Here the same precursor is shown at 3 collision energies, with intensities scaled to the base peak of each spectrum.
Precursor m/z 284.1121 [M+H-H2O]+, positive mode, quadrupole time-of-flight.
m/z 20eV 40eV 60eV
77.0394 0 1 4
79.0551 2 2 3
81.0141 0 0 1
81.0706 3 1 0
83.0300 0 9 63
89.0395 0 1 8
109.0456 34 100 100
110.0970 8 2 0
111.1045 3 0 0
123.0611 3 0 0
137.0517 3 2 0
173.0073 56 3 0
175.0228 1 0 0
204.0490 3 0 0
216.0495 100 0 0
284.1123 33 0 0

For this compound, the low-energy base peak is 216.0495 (C9H11FNO2S+) and the high-energy base peak is 109.0456 (C7H6F+).
Determine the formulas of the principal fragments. 216.0495 C9H11FNO2S+; 173.0073 C7H6FO2S+; 109.0456 C7H6F+. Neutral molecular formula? C14H20FNO3S. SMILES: Cc1c(F)cccc1S(=O)(=O)N(C)CC1(O)CCCC1.
